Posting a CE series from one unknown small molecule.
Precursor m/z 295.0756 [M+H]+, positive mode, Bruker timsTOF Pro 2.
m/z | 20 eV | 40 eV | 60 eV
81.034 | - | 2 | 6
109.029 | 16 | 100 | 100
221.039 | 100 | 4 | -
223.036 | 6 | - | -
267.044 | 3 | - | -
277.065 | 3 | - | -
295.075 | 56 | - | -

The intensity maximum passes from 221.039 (C10H9N2O2S+) at low energy to 109.029 (C6H5O2+) at high energy.
Fragments	221.039 C10H9N2O2S+, 109.029 C6H5O2+
Formula	C13H14N2O4S
Smiles	c1(NC(=O)c2occc2C)nc(CC(=O)OCC)cs1
